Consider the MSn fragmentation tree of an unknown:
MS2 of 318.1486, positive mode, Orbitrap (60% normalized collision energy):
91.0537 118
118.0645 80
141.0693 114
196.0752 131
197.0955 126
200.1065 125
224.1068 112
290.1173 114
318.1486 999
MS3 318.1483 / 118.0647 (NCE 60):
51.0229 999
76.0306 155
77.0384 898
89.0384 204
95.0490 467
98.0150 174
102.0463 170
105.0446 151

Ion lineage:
C21H20NO2+, minus C13H12O2 gives C8H8N+
- In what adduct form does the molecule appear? [M+H]+
- What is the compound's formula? C21H19NO2
- Annotated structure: O=c1c(-c2ccccc2)c(O)c2c(n1-c1ccccc1)CCCC2
